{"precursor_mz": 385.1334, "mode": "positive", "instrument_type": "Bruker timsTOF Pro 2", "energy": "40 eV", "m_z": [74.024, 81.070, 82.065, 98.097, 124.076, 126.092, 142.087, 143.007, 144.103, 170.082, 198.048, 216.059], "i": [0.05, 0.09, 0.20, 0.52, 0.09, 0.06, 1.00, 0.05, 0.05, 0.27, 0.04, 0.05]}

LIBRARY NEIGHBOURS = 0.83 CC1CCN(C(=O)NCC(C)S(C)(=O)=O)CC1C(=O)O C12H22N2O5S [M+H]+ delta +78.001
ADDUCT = [M+H]+
FORMULA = C18H22ClFN2O4
FRAGMENTS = 142.087 C7H12NO2+; 98.097 C6H12N+; 82.065 C5H8N+
SMILES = c1cc(C2OCCC2NC(=O)N2CCC(C)(C(=O)O)CC2)cc(F)c1Cl
